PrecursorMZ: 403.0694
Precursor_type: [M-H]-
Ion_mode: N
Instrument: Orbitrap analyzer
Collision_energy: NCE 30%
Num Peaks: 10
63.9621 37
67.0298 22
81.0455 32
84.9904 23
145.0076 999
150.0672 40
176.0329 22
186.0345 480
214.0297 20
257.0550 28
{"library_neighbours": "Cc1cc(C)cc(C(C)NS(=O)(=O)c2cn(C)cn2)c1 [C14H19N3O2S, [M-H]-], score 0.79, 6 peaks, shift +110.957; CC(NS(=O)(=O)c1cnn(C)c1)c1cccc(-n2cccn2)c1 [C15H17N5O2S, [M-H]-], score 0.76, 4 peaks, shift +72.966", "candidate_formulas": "C14H23Cl2F5OS (0.0 ppm), C15H15F3N4O4S (+0.2 ppm), C16H19F2N2O4PS (-1.1 ppm), C11H19F6N2O3PS (+2.1 ppm), C12H13F5N4O6 (+2.8 ppm); 123 CHNOPSFCl formulas within 5 ppm", "formula": "C15H15F3N4O4S", "fragments": "186.0345 C6H8N3O2S-; 145.0076 C4H5N2O2S-; 81.0455 C4H5N2-; 63.9621 O2S-", "name": "1-methyl-N-{2-oxo-1-[3-(trifluoromethoxy)phenyl]pyrrolidin-3-yl}-1H-imidazole-4-sulfonamide", "smiles": "Cn1cnc(S(=O)(=O)NC2CCN(c3cccc(OC(F)(F)F)c3)C2=O)c1"}
